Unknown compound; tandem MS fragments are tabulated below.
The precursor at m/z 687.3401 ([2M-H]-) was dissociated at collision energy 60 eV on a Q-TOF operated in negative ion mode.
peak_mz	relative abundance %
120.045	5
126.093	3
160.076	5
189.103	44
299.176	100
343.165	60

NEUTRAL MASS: 344.1736
PRECURSOR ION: C38H47N4O8-
FRAGMENTS: 343.165 C19H23N2O4-; 299.176 C18H23N2O2-; 189.103 C11H13N2O-; 160.076 C10H10NO-; 120.045 C7H6NO-
FORMULA: C19H24N2O4
RDBE: 9
GROUPS: carboxylic acid, amide, benzene ring, pyrrolidine
SMILES: O=C(O)c1cccc(C(=O)NC2CCN(C(=O)C3CCCCC3)C2)c1
NAME: 3-[(1-cyclohexanecarbonylpyrrolidin-3-yl)carbamoyl]benzoic acid
